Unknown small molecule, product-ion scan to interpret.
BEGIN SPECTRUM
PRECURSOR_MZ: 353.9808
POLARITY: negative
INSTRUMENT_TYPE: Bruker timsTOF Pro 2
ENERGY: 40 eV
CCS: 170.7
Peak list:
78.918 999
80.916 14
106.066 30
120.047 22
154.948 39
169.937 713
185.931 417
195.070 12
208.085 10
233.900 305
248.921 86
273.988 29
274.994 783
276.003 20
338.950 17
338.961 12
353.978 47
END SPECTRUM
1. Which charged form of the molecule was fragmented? [M-H]-
2. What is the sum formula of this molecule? C14H14BrNO3S
3. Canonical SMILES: COc1cc(S(=O)(=O)Nc2ccccc2C)ccc1Br
4. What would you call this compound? 4-bromo-3-methoxy-N-(2-methylphenyl)benzene-1-sulfonamide
